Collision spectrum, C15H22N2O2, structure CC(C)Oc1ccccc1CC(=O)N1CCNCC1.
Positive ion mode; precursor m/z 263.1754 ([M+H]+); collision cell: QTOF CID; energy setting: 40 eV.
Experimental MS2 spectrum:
strong (>30%): 107.0500 [C7H7O+] 87.0929 [C4H11N2+] 135.0447 [C8H7O2+]
medium (5-30%): 203.1188 [C12H15N2O+] 79.0556 [C6H7+] 77.0400 [C6H5+]
weak (<5%): 160.0765 [C10H10NO+] 85.0770 [C4H9N2+] 149.0971 [C10H13O+]
